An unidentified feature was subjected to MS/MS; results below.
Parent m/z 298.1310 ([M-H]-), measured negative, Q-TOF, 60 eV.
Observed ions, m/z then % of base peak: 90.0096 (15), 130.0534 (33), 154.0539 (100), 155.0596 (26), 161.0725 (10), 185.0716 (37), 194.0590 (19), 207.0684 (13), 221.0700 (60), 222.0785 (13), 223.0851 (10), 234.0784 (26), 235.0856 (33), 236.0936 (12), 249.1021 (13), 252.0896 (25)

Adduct [M-H]- -> M = 298.1310 + 1.0073 = 299.1383 Da
Candidate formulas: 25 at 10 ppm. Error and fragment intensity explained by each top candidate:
C15H17N5O2 +0.2 ppm, 88%
C12H23F2NO3S +5.4 ppm, 70%
C8H22N5O5P +8.1 ppm, 68%
Fragments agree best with C15H17N5O2, which has 10 rings plus double bonds and a +0.2 ppm error.
How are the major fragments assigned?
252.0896 C13H10N5O-, loss of C2H6O
249.1021 C14H11N5-, loss of CH5O2
236.0936 C13H10N5-, loss of C2H6O2
234.0784 C13H8N5-, loss of C2H8O2
222.0785 C12H8N5-, loss of C3H8O2
207.0684 C12H7N4-, loss of C3H9NO2
Fragmentation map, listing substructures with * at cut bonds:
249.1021 *CCn1ncc2c(Nc3cccc(C*)c3)ncnc21
Identified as COCc1cccc(Nc2ncnc3c2cnn3CCO)c1 (molecular formula C15H17N5O2).
